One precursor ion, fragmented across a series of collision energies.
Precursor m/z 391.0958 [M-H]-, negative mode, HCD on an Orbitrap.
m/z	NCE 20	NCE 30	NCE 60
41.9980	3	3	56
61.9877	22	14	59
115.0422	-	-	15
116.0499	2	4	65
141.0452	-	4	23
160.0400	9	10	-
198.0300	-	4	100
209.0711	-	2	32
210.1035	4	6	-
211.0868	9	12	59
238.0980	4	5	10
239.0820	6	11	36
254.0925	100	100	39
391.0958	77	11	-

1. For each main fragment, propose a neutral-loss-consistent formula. 211.0868 C13H11N2O-; 198.0300 C10H4N3O2-; 141.0452 C9H5N2-; 116.0499 C8H6N-; 115.0422 C8H5N-; 41.9980 CNO-
2. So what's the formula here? C21H17ClN4O2
3. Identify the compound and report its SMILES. O=C(c1cccc2[nH]ccc12)N1CCCC1c1nc(-c2cccc(Cl)c2)no1
4. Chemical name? 4-{2-[3-(3-CHLOROPHENYL)-1,2,4-OXADIAZOL-5-YL]PYRROLIDINE-1-CARBONYL}-1H-INDOLE
